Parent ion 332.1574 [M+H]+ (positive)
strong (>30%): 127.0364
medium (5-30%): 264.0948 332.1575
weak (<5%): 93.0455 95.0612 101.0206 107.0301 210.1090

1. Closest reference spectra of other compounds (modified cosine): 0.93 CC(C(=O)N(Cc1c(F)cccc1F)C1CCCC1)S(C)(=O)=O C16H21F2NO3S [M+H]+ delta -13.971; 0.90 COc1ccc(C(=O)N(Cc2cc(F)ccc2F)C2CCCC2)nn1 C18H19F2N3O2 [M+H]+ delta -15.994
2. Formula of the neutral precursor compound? C18H19F2N3O
3. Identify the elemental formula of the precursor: C18H20F2N3O+
4. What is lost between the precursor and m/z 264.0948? C5H8
5. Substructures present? amide; benzene ring; aryl fluoride
6. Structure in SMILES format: c1cc(F)c(CN(C(=O)c2cnc(C)cn2)C2CCCC2)c(F)c1
7. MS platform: Bruker timsTOF Pro 2
8. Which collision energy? stepped 20/40/60 eV
9. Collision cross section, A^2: 171.0
